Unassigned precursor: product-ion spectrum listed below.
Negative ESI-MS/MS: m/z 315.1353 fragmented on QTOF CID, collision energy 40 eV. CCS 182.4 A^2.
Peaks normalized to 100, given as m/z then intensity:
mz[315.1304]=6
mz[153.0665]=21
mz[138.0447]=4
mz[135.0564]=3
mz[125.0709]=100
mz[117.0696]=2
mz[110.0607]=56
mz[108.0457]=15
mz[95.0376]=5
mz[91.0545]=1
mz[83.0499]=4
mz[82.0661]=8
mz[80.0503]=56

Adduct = [M-H]-
Neutral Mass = 316.1423
Precursor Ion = C17H19N2O4-
Fragments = 153.0665 C7H9N2O2-, 125.0709 C6H9N2O-, 110.0607 C6H8NO-, 108.0457 C6H6NO-, 80.0503 C5H6N-
Formula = C17H20N2O4
Rdbe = 9
Groups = carboxylic acid; amide; benzene ring
Smiles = Cc1ccc(C(CC(=O)O)NC(=O)c2ncoc2C(C)C)cc1
